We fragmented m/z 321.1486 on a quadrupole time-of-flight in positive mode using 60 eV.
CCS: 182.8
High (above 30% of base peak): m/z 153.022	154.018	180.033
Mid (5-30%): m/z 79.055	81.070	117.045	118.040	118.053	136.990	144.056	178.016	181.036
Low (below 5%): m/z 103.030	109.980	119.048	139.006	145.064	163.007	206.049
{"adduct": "[M+H]+", "candidate_formulas": "C14H26ClN2O2P (-2.2 ppm), C16H21ClN4O (+2.9 ppm), C16H20F4O2 (+4.3 ppm), C14H25FN2OS2 (+6.5 ppm); 44 CHNOPSFCl formulas within 10 ppm", "formula": "C16H21ClN4O", "fragments": "180.033 C8H7ClN3+; 154.018 C6H5ClN3+; 153.022 C7H6ClN2+; 144.056 C8H6N3+; 136.990 C6H2ClN2+", "smiles": "CC(C)CCC(=O)N1CCN(c2ncc(C#N)cc2Cl)CC1"}
